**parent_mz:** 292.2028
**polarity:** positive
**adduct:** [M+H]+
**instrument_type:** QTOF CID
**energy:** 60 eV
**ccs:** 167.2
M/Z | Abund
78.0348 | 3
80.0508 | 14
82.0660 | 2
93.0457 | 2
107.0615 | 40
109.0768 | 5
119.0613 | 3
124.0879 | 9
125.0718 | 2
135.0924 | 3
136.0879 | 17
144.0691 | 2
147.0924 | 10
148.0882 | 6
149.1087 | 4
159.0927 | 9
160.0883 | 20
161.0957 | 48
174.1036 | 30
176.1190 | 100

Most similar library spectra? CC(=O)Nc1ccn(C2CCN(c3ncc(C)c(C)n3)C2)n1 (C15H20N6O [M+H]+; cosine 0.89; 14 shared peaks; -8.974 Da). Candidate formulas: C9H25N9S (+0.6 ppm), C16H25N3O2 (+2.9 ppm), C11H26ClN7 (+5.8 ppm), C11H23F2N7 (-9.5 ppm); 9 CHNOPSFCl formulas within 10 ppm. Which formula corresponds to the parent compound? C16H25N3O2. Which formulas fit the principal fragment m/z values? 176.1190 C10H14N3+; 174.1036 C10H12N3+; 160.0883 C9H10N3+; 136.0879 C7H10N3+; 107.0615 C6H7N2+. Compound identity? 3-[1-(4,5-dimethylpyrimidin-2-yl)pyrrolidin-2-yl]-4-methyloxan-4-ol. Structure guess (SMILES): Cc1cnc(N2CCCC2C2COCCC2(C)O)nc1C.
